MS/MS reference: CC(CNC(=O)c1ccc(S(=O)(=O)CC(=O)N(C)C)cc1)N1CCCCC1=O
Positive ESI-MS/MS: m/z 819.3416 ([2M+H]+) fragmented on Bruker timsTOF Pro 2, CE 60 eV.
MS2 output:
{"peaks": {"140.107": 100, "139.122": 56, "312.105": 21, "392.164": 12}}
